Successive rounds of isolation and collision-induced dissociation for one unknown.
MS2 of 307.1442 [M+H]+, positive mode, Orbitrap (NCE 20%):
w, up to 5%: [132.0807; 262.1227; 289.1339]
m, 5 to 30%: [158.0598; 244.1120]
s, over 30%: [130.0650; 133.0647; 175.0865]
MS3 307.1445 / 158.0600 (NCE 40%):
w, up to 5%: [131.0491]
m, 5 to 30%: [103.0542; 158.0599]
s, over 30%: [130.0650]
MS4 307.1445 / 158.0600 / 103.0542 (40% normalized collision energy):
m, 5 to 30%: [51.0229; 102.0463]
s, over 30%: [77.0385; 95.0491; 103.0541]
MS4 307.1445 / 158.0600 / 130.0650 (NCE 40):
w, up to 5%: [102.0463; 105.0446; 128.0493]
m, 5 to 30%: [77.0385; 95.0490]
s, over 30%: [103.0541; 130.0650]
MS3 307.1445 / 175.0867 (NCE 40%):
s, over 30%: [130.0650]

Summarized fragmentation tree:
C19H19N2O2+, minus C9H11NO gives C10H8NO+, minus C2HNO gives C8H7+
C19H19N2O2+, minus C9H11NO gives C10H8NO+, minus CO gives C9H8N+
C19H19N2O2+, minus C9H8O gives C10H11N2O+
Which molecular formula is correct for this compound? C19H18N2O2
Structure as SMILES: O=C(Cc1c[nH]c2ccccc12)NC1c2ccccc2CC1O
